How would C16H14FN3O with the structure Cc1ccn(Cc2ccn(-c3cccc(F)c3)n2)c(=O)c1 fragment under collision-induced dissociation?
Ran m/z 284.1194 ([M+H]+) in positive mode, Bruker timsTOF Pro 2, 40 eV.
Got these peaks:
# > 30 %
175.0675
# 5–30 %
95.0293,134.0408,135.0483,148.0563
# ≤ 5 %
122.0407,128.0501,146.0409
